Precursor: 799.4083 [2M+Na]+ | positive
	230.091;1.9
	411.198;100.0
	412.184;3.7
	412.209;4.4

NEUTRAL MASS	388.2086
FORMULA	C18H27F3N4O2
PRECURSOR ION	C36H54F6N8NaO4+
RDBE	6
INSTRUMENT	Bruker timsTOF Pro 2
COLLISION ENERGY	40 eV
CCS	287.1
